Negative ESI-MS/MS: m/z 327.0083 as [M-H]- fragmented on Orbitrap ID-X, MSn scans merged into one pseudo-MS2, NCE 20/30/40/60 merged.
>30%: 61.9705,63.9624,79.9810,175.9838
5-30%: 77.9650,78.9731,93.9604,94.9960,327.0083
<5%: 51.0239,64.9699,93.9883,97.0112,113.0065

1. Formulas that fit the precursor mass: C14H14FO2PS2 (-0.3 ppm), C10H11F3N2O3S2 (-2.3 ppm), C9H11Cl2FN4O4 (+4.4 ppm), C10H8F4N2O4S (+4.5 ppm), C8H11ClFN4O5P (+4.9 ppm); 58 CHNOPSFCl formulas within 5 ppm
2. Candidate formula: C10H11F3N2O3S2
3. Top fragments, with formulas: 175.9838 C5H6NO2S2-; 79.9810 H2NO2S-; 77.9650 NO2S-; 63.9624 O2S-; 61.9705 NOS-
4. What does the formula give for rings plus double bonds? 5
5. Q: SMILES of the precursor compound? NS(=O)(=O)c1ccc(CC(=O)NC2(C(F)(F)F)CC2)s1
